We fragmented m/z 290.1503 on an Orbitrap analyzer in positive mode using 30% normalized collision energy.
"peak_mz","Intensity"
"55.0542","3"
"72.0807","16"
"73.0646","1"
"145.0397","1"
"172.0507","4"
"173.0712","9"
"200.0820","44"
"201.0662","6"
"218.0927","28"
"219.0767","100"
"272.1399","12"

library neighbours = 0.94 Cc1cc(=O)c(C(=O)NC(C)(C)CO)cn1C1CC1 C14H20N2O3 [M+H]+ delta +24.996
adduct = [M+H]+
formula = C15H19N3O3
fragments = 272.1399 C15H18N3O2+, 218.0927 C11H12N3O2+, 201.0662 C11H9N2O2+, 200.0820 C11H10N3O+, 173.0712 C10H9N2O+, 172.0507 C9H6N3O+, 72.0807 C4H10N+
neutral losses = H2O (water) to 272.1399
smiles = CCn1nc(C(=O)NC(C)(C)CO)c(=O)c2ccccc21
